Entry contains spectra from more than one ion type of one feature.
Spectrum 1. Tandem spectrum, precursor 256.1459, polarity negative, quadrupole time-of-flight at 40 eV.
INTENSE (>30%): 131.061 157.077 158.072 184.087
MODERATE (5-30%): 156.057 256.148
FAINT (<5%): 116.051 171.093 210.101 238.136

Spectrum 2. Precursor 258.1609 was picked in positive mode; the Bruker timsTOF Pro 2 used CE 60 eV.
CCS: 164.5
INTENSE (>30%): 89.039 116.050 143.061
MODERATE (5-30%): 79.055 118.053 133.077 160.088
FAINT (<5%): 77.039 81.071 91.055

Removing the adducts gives 257.1532 from 256.1459 as [M-H]-, 257.1536 from 258.1609 as [M+H]+.
What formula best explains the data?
C15H19N3O
Give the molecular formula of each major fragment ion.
from the [M+H]+ precursor, 160.088 C9H10N3+; 143.061 C9H7N2+; 81.071 C6H9+; 79.055 C6H7+; 77.039 C6H5+
Structure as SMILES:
Cc1ccc2c(NC3CCC(O)CC3)ncnc2c1
